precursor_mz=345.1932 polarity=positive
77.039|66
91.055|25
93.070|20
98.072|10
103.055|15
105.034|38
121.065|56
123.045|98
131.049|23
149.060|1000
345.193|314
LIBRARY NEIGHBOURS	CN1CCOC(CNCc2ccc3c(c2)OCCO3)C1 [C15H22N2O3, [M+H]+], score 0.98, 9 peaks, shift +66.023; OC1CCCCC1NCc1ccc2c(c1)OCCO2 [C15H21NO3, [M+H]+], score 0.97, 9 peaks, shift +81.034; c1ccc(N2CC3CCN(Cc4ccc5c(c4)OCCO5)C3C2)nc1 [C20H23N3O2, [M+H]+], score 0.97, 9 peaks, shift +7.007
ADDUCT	[M+H]+
CANDIDATE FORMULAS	C18H24N4O3 (+3.1 ppm), C9H29N8O2PS (-3.7 ppm), C18H27ClF2N2 (+8.3 ppm); 41 CHNOPSFCl formulas within 10 ppm
FORMULA	C18H24N4O3
FRAGMENTS	149.060 C9H9O2+; 123.045 C7H7O2+; 77.039 C6H5+
GROUPS	alcohol; tertiary amine; benzene ring; piperidine
SMILES	Cn1cnnc1CC1(O)CCCN(Cc2ccc3c(c2)OCCO3)C1
INSTRUMENT	Bruker timsTOF Pro 2
COLLISION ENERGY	20/40/60 eV combined
CCS	181.6
